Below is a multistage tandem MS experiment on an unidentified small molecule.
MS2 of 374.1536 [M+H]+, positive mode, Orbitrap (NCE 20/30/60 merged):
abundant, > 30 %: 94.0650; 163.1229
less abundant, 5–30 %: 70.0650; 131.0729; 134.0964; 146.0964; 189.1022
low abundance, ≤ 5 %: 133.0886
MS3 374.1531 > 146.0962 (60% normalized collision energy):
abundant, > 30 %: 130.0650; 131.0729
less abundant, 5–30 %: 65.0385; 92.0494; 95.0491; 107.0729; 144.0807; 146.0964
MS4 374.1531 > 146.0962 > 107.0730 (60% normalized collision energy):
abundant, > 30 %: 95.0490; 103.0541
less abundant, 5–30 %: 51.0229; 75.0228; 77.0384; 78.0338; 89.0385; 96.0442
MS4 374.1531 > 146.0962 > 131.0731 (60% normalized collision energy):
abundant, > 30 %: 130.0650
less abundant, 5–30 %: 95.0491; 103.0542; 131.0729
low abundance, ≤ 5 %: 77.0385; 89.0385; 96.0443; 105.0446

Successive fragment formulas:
C19H24N3O3S+ -(C9H12N2O3S)-> C10H12N+ -(C3H3)-> C7H9N+
C19H24N3O3S+ -(C9H12N2O3S)-> C10H12N+ -(CH3)-> C9H9N+
Which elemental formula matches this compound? C19H23N3O3S
Canonical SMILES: Cc1cccc(C2CCCN2C(=O)NCc2ccc(S(C)(=O)=O)cc2)n1
